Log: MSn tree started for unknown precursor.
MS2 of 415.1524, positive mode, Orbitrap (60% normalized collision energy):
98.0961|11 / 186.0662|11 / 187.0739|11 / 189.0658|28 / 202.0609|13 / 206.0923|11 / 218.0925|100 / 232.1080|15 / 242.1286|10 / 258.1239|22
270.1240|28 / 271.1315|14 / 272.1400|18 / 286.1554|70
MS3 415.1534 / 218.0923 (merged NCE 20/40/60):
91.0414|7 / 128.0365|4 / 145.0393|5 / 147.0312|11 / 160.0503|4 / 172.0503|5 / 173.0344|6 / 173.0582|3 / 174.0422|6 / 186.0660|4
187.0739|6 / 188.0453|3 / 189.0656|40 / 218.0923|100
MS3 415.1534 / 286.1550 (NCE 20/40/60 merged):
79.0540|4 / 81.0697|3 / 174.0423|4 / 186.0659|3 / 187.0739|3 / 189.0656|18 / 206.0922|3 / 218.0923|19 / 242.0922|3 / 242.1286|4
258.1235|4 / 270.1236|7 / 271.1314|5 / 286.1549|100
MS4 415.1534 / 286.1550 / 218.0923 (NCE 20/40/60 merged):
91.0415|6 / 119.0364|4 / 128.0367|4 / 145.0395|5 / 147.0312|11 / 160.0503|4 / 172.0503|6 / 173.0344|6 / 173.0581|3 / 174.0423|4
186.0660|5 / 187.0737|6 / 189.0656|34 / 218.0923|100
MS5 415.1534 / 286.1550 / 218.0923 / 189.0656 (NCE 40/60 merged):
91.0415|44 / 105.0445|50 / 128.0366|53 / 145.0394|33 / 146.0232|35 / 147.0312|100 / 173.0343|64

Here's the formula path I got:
C21H24ClN4O3+, minus C10H12ClNO gives C11H12N3O2+
C21H24ClN4O3+, minus C5H4ClNO gives C16H20N3O2+, minus C5H8 gives C11H12N3O2+, minus CH3N gives C10H9N2O2+
Adduct: [M+H]+
Formula: C21H23ClN4O3
Smiles: COc1cc2ncnc(N3CCC(COc4ccncc4Cl)CC3)c2cc1OC
